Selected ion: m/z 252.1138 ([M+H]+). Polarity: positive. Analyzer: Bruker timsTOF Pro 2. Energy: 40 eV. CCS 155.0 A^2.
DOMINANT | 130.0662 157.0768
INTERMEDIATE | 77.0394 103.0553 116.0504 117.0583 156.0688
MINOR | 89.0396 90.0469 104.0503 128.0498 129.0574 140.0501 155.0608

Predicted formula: C15H13N3O. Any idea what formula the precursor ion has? C15H14N3O+. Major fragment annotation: 157.0768 C10H9N2+, 156.0688 C10H8N2+, 128.0498 C9H6N+, 77.0394 C6H5+. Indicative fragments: 77.0394 = phenyl. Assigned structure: n1c(Cn2ccccc2=O)ccn1-c1ccccc1.
